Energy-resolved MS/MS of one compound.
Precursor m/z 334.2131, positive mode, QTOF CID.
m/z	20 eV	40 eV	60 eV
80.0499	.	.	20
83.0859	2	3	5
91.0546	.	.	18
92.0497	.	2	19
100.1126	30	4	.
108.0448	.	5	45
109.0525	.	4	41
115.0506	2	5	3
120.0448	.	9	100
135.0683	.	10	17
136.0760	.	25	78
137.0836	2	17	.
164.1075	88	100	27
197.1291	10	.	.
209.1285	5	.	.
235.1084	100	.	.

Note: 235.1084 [C12H15N2O3+] is the top peak at low CE, replaced by 120.0448 [C7H6NO+] once the energy is high.
1. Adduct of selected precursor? [M+H]+
2. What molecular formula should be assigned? C18H27N3O3
3. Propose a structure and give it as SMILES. CCOc1ccccc1NC(C)C(=O)NC(=O)NC1CCCCC1
